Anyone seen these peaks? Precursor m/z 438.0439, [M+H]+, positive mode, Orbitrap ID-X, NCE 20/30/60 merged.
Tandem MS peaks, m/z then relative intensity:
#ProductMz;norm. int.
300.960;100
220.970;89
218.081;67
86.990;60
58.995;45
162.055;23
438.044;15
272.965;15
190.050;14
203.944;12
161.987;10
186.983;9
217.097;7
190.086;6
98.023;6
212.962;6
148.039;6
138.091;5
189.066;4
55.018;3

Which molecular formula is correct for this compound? C19H17Cl2N3O3S. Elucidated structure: CCOc1ccc(NC(=O)C2CC(=O)N=C(Nc3ccc(Cl)c(Cl)c3)S2)cc1.
